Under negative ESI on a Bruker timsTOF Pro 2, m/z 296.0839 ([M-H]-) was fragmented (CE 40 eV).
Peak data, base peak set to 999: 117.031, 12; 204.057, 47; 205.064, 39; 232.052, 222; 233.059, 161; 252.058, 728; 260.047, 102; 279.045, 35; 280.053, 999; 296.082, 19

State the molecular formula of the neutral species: C16H12FN3O2
Structure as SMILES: COc1cc(C=Cc2nc3cnccc3c(=O)[nH]2)ccc1F
